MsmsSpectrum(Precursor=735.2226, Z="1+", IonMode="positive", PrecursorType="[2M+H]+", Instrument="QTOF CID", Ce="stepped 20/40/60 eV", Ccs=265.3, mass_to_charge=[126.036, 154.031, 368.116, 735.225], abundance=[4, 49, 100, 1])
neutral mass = 367.1081
formula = C18H14FN5O3
precursor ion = C36H29F2N10O6+
